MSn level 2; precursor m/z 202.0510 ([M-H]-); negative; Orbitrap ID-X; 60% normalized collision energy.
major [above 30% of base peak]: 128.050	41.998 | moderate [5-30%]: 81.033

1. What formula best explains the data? C11H9NO3
2. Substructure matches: carboxylic acid; benzene ring; pyridine
3. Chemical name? 2-(1-OXOISOQUINOLIN-2(1H)-YL)ACETIC ACID
4. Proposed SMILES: O=C(O)Cn1ccc2ccccc2c1=O
